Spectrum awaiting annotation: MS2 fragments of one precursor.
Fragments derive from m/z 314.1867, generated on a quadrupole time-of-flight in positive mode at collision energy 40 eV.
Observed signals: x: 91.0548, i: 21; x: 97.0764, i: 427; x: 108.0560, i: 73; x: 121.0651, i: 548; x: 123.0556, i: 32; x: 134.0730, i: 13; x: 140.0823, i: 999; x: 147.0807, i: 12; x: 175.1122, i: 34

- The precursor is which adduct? [M+H]+
- Assigned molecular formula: C18H23N3O2
- Which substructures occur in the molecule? amide, methoxy, benzene ring, imidazole
- Structure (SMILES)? COc1ccc(C(NC(=O)c2cnc(C)n2C)C2CCC2)cc1
